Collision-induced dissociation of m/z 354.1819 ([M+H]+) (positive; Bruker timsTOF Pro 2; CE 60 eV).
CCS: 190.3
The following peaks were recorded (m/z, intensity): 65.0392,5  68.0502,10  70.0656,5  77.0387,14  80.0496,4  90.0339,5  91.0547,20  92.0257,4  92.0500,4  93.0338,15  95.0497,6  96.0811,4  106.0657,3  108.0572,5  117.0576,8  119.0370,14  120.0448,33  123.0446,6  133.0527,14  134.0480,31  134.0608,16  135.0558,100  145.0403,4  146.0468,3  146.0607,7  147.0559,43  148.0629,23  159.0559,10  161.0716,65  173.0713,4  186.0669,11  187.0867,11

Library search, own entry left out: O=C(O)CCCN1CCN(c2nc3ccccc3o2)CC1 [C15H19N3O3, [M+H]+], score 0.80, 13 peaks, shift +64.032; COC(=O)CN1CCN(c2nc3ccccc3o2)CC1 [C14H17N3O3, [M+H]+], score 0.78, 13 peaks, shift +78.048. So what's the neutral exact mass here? 353.1739. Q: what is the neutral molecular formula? C20H23N3O3. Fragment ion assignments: 161.0716 C9H9N2O+, 147.0559 C8H7N2O+, 135.0558 C7H7N2O+, 134.0480 C7H6N2O+, 120.0448 C7H6NO+. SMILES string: COc1ccc(OCCN2CCN(c3nc4ccccc4o3)CC2)cc1.
